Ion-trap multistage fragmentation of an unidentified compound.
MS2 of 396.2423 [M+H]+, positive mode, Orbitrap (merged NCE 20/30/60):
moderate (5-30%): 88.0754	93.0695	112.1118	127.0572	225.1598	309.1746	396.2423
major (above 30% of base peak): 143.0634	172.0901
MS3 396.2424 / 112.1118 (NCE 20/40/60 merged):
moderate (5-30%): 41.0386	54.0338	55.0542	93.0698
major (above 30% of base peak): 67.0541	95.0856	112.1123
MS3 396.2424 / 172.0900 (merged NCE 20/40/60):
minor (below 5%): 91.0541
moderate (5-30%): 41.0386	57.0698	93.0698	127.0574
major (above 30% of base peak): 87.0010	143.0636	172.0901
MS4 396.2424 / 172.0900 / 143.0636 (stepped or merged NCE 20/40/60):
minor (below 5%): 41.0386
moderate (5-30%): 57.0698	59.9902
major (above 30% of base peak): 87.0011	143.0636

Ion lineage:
C19H34N5O2S+, minus C12H20N4O2S gives C7H14N+
C19H34N5O2S+, minus C12H20N2O2 gives C7H14N3S+, minus CH3N gives C6H11N2S+
{"formula": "C19H33N5O2S", "smiles": "CC(C)(C)c1nnc(CNC(=O)NCC2(N3CCOCC3)CCCCC2)s1"}
